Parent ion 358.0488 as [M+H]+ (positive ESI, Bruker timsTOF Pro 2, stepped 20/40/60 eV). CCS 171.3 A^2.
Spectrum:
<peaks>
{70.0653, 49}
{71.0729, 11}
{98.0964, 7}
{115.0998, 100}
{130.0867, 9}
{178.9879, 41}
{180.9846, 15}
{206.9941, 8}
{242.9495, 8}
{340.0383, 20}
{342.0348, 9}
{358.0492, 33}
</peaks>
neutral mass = 357.0413
formula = C13H15ClF3NO3S
rdbe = 5
smiles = CC1CN(S(=O)(=O)c2ccc(Cl)c(C(F)(F)F)c2)CC(C)O1
